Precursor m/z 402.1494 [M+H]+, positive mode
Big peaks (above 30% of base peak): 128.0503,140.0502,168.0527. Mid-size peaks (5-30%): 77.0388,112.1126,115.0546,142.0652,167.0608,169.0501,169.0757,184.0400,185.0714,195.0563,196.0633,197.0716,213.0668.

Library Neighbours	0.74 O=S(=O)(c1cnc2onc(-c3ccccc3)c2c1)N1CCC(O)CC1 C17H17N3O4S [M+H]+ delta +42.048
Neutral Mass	401.1409
Candidate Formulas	C20H23N3O4S (+3.0 ppm), C17H27ClF3NO2S (+4.5 ppm), C12H25ClF5N5S (-4.5 ppm), C18H23N7S2 (-8.8 ppm), C12H22F3N7O3S (-8.9 ppm); 134 CHNOPSFCl formulas within 10 ppm
Formula	C20H23N3O4S
Smiles	CCCC1(CO)CCN(S(=O)(=O)c2cnc3onc(-c4ccccc4)c3c2)C1
Name	[1-({3-phenyl-[1,2]oxazolo[5,4-b]pyridin-5-yl}sulfonyl)-3-propylpyrrolidin-3-yl]methanol
Instrument	Bruker timsTOF Pro 2
Collision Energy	60 eV
Ccs	197.6
